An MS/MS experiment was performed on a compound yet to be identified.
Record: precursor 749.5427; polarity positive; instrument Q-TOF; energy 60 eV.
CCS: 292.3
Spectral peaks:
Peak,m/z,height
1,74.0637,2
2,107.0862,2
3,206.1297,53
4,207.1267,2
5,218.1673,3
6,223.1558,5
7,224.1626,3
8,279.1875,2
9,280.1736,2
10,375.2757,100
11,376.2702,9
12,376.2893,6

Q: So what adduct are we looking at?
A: [2M+H]+
Q: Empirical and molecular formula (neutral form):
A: C21H34N4O2
Q: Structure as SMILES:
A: C(=O)(Nc1cn(C)nc1C1CCCCC1)NC1CCOC2(CCCCC2)C1
Q: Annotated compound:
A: 3-(3-cyclohexyl-1-methyl-1H-pyrazol-4-yl)-1-{1-oxaspiro[5.5]undecan-4-yl}urea
